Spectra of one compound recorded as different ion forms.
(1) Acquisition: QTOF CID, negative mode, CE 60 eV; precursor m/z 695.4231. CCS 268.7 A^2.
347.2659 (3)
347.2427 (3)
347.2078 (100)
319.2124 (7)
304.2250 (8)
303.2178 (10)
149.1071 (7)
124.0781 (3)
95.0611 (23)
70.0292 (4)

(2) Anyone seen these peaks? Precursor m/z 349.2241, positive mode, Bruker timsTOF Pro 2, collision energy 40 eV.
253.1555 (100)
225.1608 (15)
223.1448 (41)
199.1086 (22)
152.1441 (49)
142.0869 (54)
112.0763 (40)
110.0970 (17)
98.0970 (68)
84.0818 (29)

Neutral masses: 348.2152 from 695.4231 as [2M-H]-; 348.2168 from 349.2241 as [M+H]+.
FORMULA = C18H28N4O3
FRAGMENTS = from the [2M-H]- precursor, 347.2078 C18H27N4O3-; 149.1071 C9H13N2-; 95.0611 C5H7N2-; 70.0292 C3H4NO-
SMILES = Cc1cc(C)n(C2CCCN(C3CCCCN(CC(=O)O)C3=O)C2)n1
